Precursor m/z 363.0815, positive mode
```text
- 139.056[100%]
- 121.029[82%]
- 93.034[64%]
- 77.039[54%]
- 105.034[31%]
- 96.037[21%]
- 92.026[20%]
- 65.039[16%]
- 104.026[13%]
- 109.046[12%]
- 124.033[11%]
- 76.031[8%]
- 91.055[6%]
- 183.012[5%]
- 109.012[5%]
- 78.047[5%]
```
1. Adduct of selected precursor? [M+H]+
2. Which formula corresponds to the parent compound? C17H15FN2O4S
3. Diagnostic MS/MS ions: 109.046 = fluorobenzyl; 77.039 = phenyl
4. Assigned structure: COc1ccc(Cc2noc(-c3ccc(S(C)(=O)=O)cc3)n2)cc1F
5. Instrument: Bruker timsTOF Pro 2
6. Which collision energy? 60 eV
7. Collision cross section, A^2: 189.5
